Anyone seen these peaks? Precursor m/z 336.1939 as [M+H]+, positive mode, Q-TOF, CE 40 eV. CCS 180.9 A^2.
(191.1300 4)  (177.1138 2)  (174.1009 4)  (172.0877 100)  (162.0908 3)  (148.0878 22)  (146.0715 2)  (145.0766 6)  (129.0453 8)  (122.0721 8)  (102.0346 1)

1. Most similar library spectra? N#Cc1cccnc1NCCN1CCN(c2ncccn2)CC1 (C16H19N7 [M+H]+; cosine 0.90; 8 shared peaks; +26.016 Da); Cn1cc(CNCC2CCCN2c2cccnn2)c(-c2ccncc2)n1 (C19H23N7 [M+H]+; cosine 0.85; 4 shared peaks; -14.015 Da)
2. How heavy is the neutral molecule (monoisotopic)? 335.1858
3. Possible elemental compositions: C18H21N7 (+2.3 ppm), C17H28F3NS (-8.4 ppm), C19H26FNO3 (-9.1 ppm); 27 CHNOPSFCl formulas within 10 ppm
4. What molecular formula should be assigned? C18H21N7
5. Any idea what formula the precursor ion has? C18H22N7+
6. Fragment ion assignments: 191.1300 C10H15N4+, 172.0877 C10H10N3+, 148.0878 C8H10N3+, 129.0453 C8H5N2+, 122.0721 C6H8N3+
7. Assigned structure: c1cnc(N2CCN(CCNc3cnc4ccccc4n3)CC2)nc1
